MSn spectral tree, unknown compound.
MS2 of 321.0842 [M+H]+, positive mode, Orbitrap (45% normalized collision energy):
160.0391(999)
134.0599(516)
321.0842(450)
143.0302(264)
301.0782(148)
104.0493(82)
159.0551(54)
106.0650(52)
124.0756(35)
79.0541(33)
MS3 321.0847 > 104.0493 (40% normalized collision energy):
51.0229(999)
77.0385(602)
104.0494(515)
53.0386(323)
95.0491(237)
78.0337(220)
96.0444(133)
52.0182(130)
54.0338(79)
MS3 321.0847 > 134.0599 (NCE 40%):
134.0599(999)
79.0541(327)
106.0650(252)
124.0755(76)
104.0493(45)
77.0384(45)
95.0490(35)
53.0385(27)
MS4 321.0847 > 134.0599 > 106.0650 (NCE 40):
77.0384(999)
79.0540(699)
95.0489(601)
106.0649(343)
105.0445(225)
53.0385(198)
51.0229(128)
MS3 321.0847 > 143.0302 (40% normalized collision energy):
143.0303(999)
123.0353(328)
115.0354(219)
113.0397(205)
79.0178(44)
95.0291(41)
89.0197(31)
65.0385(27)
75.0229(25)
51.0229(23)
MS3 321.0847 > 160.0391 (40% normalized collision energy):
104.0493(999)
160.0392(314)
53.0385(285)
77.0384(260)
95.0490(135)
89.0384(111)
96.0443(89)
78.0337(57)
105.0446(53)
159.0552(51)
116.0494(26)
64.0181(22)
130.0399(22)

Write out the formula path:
C16H12F3N2O2+ -(C9H6F3NO2)-> C7H6N+
C16H12F3N2O2+ -(C8H4F3NO)-> C8H8NO+ -(CO)-> C7H8N+
C16H12F3N2O2+ -(C7H6F3N)-> C9H6NO2+
Neutral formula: C16H11F3N2O2. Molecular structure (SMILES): c1cc2oc(C(=O)Nc3ccc(C(F)(F)F)cc3)cc2nc1C.
